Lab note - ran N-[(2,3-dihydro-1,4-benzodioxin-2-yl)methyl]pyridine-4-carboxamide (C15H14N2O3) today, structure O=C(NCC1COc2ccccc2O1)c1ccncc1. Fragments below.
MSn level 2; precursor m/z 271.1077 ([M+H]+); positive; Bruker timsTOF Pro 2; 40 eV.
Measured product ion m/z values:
LARGE: m/z 79.042 [C5H5N+] 108.081 [C7H10N+] 135.092 [C8H11N2+] 163.087 [C9H11N2O+]
MEDIUM: m/z 78.035 [C5H4N+] 80.050 [C5H6N+] 96.045 106.029 [C6H4NO+] 107.037 [C6H5NO+] 145.076 [C9H9N2+] 161.071 [C9H9N2O+] 271.109 [C15H15N2O3+]
SMALL: m/z 93.058 147.055 [C8H7N2O+]
CCS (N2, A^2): 161.8
